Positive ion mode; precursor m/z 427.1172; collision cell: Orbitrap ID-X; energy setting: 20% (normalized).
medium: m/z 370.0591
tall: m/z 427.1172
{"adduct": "[M+H]+", "formula": "C21H19ClN4O4", "precursor_ion": "C21H20ClN4O4+", "fragments": "370.0591 C18H13ClN3O4+", "class": "Organoheterocyclic compounds > Quinolines and derivatives > Quinoline carboxamides", "smiles": "c1(Oc2ccc(NC(=O)NC3CC3)c(Cl)c2)ccnc2cc(OC)c(C(N)=O)cc12", "name": "Lenvatinib"}
